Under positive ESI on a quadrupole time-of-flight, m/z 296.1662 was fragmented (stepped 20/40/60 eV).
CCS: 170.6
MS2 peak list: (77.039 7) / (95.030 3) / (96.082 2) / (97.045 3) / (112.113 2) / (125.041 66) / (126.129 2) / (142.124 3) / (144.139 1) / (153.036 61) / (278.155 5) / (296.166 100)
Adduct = [M+H]+
Formula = C16H22FNO3
Smiles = CCCC1(CO)CCN(Cc2ccc(C(=O)O)cc2F)C1
